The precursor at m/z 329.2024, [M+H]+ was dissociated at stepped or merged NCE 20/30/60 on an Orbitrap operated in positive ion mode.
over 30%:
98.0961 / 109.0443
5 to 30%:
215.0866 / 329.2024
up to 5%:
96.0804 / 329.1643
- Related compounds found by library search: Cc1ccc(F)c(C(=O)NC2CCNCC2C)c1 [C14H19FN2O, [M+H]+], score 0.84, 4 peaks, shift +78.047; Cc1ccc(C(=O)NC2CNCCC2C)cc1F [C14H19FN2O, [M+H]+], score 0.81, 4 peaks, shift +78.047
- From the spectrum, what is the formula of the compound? C20H25FN2O
- MS2 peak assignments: 215.0866 C14H12FO+, 109.0443 C7H6F+, 98.0961 C6H12N+
- Annotated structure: Fc1ccccc1COc1ccccc1CNCC1CCNCC1
